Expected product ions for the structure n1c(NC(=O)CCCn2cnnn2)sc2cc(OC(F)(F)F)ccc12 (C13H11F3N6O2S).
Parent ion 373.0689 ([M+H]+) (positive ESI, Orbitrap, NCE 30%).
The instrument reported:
-----
> 56.0495 <6%>
> 69.0335 <8%>
> 83.0604 <7%>
> 86.0601 <7%>
> 111.0554 <13%>
> 208.0043 <3%>
> 235.0152 <61%>
> 260.0103 <22%>
> 260.9944 <46%>
> 302.0578 <29%>
> 303.0417 <100%>
-----
